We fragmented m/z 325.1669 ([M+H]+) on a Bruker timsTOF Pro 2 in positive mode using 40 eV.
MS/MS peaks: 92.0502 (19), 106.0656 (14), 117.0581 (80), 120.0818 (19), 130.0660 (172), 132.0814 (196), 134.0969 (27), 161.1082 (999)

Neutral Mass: 324.1586
Formula: C18H20N4O2
Rdbe: 11
Groups: tertiary amine, pyridine, pyrrolidine, furan
Smiles: Cc1cc(-c2nnc(CN3CCC(c4cccnc4)C3)o2)c(C)o1
Name: 3-(1-{[5-(2,5-dimethylfuran-3-yl)-1,3,4-oxadiazol-2-yl]methyl}pyrrolidin-3-yl)pyridine
